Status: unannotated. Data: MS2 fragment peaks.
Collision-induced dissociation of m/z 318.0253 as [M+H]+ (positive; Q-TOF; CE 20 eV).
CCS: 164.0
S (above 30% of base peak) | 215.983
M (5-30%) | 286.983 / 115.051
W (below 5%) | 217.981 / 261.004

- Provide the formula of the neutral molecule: C11H13BrFN3O2
- Canonical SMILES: CNC(=O)NC(=O)CNc1cc(Br)c(F)cc1C
